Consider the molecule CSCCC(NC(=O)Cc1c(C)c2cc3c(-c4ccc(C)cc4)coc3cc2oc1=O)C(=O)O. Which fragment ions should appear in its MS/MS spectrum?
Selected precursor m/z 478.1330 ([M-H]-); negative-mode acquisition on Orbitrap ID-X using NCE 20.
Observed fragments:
Peak m/z: 148.0426 174.0217 434.1408 303.1006 46.9955 478.1309 184.0423 136.0393 386.1376 342.1478
Abundance: 100 18 16 16 13 9 8 5 5 2
assignment: [C5H10NO2S-] [C6H8NO3S-] [C25H24NO4S-] [C20H15O3-] [CH3S-] [C26H24NO6S-] - - [C24H20NO4-] [C23H20NO2-]
